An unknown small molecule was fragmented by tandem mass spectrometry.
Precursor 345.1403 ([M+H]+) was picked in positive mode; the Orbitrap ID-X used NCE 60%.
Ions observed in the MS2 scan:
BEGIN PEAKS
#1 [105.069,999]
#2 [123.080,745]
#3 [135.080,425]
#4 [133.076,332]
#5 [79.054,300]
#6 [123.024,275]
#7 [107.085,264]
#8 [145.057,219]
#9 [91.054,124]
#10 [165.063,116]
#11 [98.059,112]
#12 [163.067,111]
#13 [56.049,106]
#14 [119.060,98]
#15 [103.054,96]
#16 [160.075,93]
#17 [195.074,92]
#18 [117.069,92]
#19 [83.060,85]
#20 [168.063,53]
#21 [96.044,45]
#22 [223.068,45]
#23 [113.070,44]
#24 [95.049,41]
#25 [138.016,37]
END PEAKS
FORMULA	C16H19F3N2O3
SMILES	CCC1=NN(C(=O)COc2cc(C)cc(C)c2)C(O)(C(F)(F)F)C1
NAME	1-[(3,5-dimethylphenoxy)acetyl]-3-ethyl-5-(trifluoromethyl)-4,5-dihydro-1H-pyrazol-5-ol
